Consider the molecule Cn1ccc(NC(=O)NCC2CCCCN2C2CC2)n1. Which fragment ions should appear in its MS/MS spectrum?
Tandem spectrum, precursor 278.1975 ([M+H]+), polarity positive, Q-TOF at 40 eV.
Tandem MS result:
79.0555 (67, C6H7+), 81.0711 (102, C6H9+), 84.0819 (57, C5H10N+), 96.0565 (72, C4H6N3+), 96.0819 (55, C6H10N+), 98.0721 (60, C4H8N3+), 98.0973 (99, C6H12N+), 110.0974 (26, C7H12N+), 124.0511 (999, C5H6N3O+), 138.1283 (250, C9H16N+), 139.0874 (48, C7H11N2O+), 181.1343 (212, C10H17N2O+)
CCS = 166.7
